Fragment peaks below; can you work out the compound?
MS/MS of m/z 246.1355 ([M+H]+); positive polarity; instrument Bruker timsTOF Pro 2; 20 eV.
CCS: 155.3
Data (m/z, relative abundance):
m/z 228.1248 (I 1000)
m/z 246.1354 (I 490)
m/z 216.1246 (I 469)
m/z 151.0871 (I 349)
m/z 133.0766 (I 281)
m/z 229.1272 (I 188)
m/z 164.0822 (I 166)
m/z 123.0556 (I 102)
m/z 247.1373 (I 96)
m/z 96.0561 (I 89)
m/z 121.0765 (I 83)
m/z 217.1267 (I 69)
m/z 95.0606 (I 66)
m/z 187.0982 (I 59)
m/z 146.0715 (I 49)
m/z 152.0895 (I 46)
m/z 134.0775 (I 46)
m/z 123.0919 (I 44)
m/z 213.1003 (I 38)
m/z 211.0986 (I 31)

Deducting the [M+H]+ adduct from the precursor gives 246.1355 - 1.0073 = 245.1282 Da.
The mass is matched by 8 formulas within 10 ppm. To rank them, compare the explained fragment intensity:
C12H15N5O +2.3 ppm, 84%
C9H16FN5O2 -2.4 ppm, 22%
C10H20N3O2P -4.4 ppm, 22%
C6H17F2N5O3 -7.0 ppm, 15%
C7H15F4N5 +7.6 ppm, 12%
C12H15N5O accounts for the largest share of fragment intensity and is selected (+2.3 ppm, RDBE 8).
Peak-by-peak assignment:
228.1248 C12H14N5+, loss of water (H2O)
216.1246 C11H14N5+, loss of formaldehyde (CH2O)
164.0822 C8H10N3O+, loss of C4H6N2
151.0871 C8H11N2O+, loss of C4H5N3
133.0766 C8H9N2+, loss of C4H7N3O
123.0556 C6H7N2O+, loss of C6H9N3
121.0765 C7H9N2+, loss of C5H7N3O
96.0561 C4H6N3+, loss of C8H10N2O
95.0606 C5H7N2+, loss of C7H9N3O
Substructure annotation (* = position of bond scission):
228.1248 *CCC(Nc1cnccn1)C(*)c1cnn(C)c1
216.1246 *CC(Nc1cnccn1)C(*)c1cnn(C)c1
164.0822 *C1OCCC1Nc1cnccn1
151.0871 *C1CCOC1c1cnn(C)c1
The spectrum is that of N-[(2R,3S)-2-(1-methyl-1H-pyrazol-4-yl)oxolan-3-yl]pyrazin-2-amine, C12H15N5O, SMILES c1(C2OCCC2Nc2cnccn2)cnn(C)c1.
